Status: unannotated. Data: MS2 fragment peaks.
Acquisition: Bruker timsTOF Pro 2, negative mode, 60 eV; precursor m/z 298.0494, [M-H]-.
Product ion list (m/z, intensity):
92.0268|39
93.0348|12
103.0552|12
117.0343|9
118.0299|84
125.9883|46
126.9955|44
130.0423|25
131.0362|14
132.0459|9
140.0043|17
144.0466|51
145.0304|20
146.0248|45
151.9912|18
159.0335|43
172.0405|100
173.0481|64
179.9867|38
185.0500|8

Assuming [M-H]-, subtracting the adduct gives 298.0494 + 1.0073 = 299.0567 Da for the neutral.
Formula: C13H14ClNO5, +2.1 ppm, RDBE 7 (one of 53 candidates at 10 ppm).
Diagnostic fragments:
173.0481 C10H7NO2-, loss of C3H6ClO3
172.0405 C10H6NO2-, loss of C3H7ClO3
146.0248 C8H4NO2-, loss of C5H9ClO3
144.0466 C9H6NO-, loss of C4H7ClO4
126.9955 C6H4ClO-, loss of C7H9NO4
125.9883 C6H3ClO-, loss of C7H10NO4
118.0299 C7H4NO-, loss of C6H9ClO4
Portions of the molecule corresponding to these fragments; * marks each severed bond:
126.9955 *c1cc(O)ccc1Cl
125.9883 *c1cc(O)ccc1Cl
Result: 2-[4-(2-chloro-5-hydroxybenzoyl)morpholin-2-yl]acetic acid | C13H14ClNO5 | O=C(O)CC1CN(C(=O)c2cc(O)ccc2Cl)CCO1
The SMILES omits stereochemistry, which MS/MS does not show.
